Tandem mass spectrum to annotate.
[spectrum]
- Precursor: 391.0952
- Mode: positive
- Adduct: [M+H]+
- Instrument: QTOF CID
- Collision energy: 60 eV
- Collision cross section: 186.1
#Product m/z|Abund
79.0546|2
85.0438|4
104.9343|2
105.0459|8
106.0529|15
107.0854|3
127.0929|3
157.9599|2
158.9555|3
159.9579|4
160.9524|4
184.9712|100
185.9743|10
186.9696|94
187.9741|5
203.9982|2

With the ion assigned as [M+H]+, the free molecule has mass 391.0952 - 1.0073 = 390.0879.
The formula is C15H21BrF2N4O (+3.2 ppm, RDBE 6).
Fragments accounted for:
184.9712 C6H6BrN2+, loss of C9H16F2N2O
127.0929 C8H12F+, loss of C7H10BrFN4O
107.0854 C8H11+, loss of C7H11BrF2N4O
106.0529 C6H6N2+, loss of C9H16BrF2N2O
85.0438 C5H6F+, loss of C10H16BrFN4O
Assign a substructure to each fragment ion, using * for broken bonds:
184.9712 *C(C)c1ncc(Br)cn1
106.0529 *c1cnc(C(*)C)nc1
Verdict: C1CC(F)(F)CCC1C(C)NC(=O)NC(C)c1ncc(Br)cn1 (formula C15H21BrF2N4O).
